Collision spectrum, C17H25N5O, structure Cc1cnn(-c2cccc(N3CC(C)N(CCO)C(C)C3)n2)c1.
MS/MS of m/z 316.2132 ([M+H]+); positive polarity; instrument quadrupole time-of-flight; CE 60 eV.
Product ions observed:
strong (>30%): 93.045 131.061 132.069 174.090 199.098
medium (5-30%): 118.053 146.075 147.080 158.072 172.089 186.103
